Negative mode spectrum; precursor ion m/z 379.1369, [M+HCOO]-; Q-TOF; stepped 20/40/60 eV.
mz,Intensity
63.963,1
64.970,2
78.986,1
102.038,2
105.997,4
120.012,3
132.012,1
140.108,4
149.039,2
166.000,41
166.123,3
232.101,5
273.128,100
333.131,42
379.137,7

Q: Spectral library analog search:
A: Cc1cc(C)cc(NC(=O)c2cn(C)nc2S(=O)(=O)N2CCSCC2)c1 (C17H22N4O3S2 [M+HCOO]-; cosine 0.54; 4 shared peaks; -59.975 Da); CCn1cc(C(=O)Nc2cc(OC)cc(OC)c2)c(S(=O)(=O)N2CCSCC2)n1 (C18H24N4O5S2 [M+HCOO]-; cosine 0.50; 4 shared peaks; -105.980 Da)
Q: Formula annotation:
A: C14H26N2O3S2
Q: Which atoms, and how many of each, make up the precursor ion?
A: C15H27N2O5S2-
Q: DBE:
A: 3
Q: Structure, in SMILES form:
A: CC1(C)CC(CC(=O)NCCS(=O)(=O)N2CCSCC2)C1
